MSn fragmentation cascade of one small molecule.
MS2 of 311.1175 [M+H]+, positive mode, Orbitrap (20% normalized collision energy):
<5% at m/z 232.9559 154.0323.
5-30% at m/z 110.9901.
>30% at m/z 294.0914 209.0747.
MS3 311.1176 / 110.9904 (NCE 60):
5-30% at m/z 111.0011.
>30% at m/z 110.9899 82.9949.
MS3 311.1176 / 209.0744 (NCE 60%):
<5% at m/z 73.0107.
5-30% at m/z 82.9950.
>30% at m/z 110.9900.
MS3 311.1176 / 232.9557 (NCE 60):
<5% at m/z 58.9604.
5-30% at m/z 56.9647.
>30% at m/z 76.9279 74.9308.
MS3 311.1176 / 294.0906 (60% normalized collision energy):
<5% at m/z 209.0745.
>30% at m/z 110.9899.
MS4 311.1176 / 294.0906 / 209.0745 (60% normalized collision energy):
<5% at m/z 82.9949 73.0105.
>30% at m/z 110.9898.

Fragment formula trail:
C13H19N4O3S+, minus C8H16N4O2 gives C5H3OS+
C13H19N4O3S+, minus C3H6N2O2 gives C10H13N2OS+
C13H19N4O3S+, minus H3N gives C13H16N3O3S+, minus C3H3NO2 gives C10H13N2OS+
{"formula": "C13H18N4O3S", "smiles": "NC(=O)NC(=O)CCN1CCN(C(=O)c2ccsc2)CC1"}
